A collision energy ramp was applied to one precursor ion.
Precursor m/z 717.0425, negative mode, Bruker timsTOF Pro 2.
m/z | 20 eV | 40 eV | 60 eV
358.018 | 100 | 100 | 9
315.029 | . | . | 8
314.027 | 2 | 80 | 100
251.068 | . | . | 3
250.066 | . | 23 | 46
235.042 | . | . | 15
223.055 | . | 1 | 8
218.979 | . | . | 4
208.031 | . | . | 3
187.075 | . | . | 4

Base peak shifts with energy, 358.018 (C12H12N3O6S2-) first, then 314.027 (C11H12N3O4S2-) at the top of the ramp.
{"adduct": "[2M-H]-", "fragments": "358.018 C12H12N3O6S2-, 314.027 C11H12N3O4S2-", "formula": "C12H13N3O6S2", "smiles": "Cn1ncc(NS(=O)(=O)c2ccc(S(C)(=O)=O)cc2)c1C(=O)O"}
